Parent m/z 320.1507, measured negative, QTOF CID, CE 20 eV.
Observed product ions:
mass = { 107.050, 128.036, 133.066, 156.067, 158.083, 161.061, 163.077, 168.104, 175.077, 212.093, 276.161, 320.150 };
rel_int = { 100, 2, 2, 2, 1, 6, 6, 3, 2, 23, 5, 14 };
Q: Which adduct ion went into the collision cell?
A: [M-H]-
Q: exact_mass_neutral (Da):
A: 321.1576
Q: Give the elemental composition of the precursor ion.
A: C17H22NO5-
Q: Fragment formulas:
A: 276.161 C16H22NO3-; 212.093 C10H14NO4-; 163.077 C10H11O2-; 161.061 C10H9O2-; 107.050 C7H7O-
Q: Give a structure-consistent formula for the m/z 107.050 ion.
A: C7H7O-
Q: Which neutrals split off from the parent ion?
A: CO2 (carbon dioxide) to 276.161
Q: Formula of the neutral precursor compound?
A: C17H23NO5
Q: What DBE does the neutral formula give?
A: 7
Q: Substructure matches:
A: carboxylic acid; amide; benzene ring
Q: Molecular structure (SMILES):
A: CC(Oc1cccc(C)c1)C(=O)N(CC(=O)O)C1CCOCC1
